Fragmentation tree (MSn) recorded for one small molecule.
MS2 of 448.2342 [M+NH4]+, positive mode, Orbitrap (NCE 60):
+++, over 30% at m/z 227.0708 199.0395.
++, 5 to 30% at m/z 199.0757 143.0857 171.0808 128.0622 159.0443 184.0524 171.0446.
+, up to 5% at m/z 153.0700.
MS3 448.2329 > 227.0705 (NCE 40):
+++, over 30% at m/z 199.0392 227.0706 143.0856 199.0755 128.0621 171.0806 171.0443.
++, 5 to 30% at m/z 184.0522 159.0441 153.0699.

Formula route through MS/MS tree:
C24H34NO7+ -(C10H23NO4)-> C14H11O3+
Q: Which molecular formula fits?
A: C24H30O7
Q: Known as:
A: Athamantin
Q: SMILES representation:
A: CC(C)CC(=O)OC1c2c(ccc3ccc(=O)oc23)OC1C(C)(C)OC(=O)CC(C)C
Q: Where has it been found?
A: Peucedanum oreoselinum, Oreoselinum nigrum
